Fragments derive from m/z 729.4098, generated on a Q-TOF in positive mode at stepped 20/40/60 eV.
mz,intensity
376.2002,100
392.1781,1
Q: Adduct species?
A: [2M+Na]+
Q: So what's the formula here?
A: C21H27N3O2
Q: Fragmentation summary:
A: 376.2002 C21H27N3NaO2+
